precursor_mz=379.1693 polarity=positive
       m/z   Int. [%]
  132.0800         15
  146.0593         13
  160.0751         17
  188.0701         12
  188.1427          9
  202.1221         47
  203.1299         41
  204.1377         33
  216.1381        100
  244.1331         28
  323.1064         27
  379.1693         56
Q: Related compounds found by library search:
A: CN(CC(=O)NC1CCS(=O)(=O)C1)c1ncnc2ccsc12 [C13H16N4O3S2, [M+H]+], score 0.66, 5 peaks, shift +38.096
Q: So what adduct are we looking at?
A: [M+H]+
Q: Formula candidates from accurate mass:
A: C15H29ClF2O6 (-0.1 ppm), C19H26N2O4S (+1.8 ppm), C22H23ClN4 (+2.4 ppm); 48 CHNOPSFCl formulas within 5 ppm
Q: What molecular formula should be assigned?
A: C19H26N2O4S
Q: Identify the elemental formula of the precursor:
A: C19H27N2O4S+
Q: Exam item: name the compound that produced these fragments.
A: EiM08-38392
Q: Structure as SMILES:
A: CC(C)CCn1ccc2c(OCC(=O)NC3CCS(=O)(=O)C3)cccc21
Q: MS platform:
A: Orbitrap ID-X
Q: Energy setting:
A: NCE 30
